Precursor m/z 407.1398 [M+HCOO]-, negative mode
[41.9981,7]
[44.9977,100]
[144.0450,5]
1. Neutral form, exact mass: 362.1413
2. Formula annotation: C17H22N4O3S
3. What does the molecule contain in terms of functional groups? urea, thioether, benzene ring
4. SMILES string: CSCc1cccc(CNC(=O)NC2CCOC2c2nc(C)no2)c1
5. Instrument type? Orbitrap ID-X
6. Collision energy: 60% (normalized)
